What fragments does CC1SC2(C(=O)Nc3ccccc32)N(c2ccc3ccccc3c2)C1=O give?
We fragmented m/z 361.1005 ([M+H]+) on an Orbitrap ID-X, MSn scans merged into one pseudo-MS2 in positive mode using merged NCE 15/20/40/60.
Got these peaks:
361.0999 | 14.4 C21H17N2O2S+ / 273.1022 | 100.0 C18H13N2O+ / 256.0994 | 10.0 C18H12N2+ / 255.0915 | 7.4 C18H11N2+ / 245.1073 | 15.6 C17H13N2+ / 233.0836 | 4.2 / 228.0807 | 5.2 C17H10N+ / 227.0729 | 5.9 C17H9N+ / 200.0619 | 6.0 / 170.0963 | 13.3 C12H12N+ / 155.0602 | 12.7 C10H7N2+ / 153.0696 | 6.9 / 145.0647 | 7.6 / 128.0619 | 15.7 C10H8+ / 127.0542 | 4.6 C10H7+ / 117.0446 | 4.7 C7H5N2+
